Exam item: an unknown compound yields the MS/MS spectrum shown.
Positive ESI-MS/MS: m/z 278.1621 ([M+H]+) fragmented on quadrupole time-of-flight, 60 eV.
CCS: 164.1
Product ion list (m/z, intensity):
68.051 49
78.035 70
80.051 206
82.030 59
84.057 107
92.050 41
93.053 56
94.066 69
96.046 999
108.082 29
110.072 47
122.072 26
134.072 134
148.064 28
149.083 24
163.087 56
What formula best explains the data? C13H19N5O2. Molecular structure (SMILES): COC1CC(c2nc(C)n[nH]2)N(Cc2cc(C)no2)C1.
